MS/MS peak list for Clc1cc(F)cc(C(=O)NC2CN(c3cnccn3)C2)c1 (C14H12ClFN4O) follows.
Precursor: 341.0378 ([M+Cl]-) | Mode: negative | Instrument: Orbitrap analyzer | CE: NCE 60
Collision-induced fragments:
41.9980:423[CNO-] 94.0404:245 128.9906:999 171.0008:90 198.0117:316
